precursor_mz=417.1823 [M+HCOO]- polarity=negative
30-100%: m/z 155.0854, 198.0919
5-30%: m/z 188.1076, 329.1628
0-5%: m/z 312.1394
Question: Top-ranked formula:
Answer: C24H24N2O2
Question: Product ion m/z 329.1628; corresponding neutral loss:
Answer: C3H4O3
Question: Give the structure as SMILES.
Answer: CC(=O)N1CCc2ccccc2C1CC(=O)NCc1ccc2ccccc2c1
Question: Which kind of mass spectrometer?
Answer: Bruker timsTOF Pro 2
Question: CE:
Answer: 40 eV
Question: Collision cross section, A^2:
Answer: 202.7
